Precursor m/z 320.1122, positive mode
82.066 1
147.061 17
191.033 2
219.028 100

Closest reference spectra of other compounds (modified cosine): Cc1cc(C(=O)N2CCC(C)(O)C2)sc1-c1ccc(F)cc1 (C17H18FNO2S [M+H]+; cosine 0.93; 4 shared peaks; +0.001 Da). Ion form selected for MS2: [M+H]+. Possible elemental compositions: C17H18FNO2S (+2.2 ppm), C9H23ClN3O5P (-4.6 ppm), C9H17ClF3N5O2 (+8.3 ppm), C14H14FN5O3 (-9.9 ppm); 56 CHNOPSFCl formulas within 10 ppm. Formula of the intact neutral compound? C17H18FNO2S. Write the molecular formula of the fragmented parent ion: C17H19FNO2S+. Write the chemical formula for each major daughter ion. 219.028 C12H8FOS+. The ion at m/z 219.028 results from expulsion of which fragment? C5H11NO. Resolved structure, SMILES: Cc1sc(C(=O)N2CCC(C)(O)C2)cc1-c1ccc(F)cc1. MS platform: Bruker timsTOF Pro 2. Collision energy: 40 eV. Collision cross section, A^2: 178.1.
